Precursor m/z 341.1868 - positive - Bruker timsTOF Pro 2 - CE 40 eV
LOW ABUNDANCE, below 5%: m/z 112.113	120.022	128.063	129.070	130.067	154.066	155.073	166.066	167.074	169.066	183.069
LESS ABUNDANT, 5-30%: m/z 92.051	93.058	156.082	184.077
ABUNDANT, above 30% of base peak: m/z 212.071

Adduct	[M+H]+
Neutral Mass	340.1787
Formula	C20H24N2O3
Smiles	CC1CC(CO)CCN1C(=O)c1cccc(OCc2cccnc2)c1
